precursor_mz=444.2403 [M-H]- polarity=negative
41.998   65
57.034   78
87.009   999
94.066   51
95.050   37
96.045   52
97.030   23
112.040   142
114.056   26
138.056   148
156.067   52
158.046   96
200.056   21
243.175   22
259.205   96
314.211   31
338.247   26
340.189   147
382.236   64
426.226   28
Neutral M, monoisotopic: 445.2464
What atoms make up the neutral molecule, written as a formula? C25H35NO6
Peaks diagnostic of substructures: 41.998 = cyanate
Superclass/class: Lipids and lipid-like molecules > Prenol lipids > Sesquiterpenoids
Any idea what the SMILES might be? CC=C(C)C1C=CC2CC(C)CC(C)C2C1C(O)=C1C(=O)NC(CC(C)(O)C(=O)O)C1=O
MS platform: Orbitrap ID-X
Which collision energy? 45% (normalized)
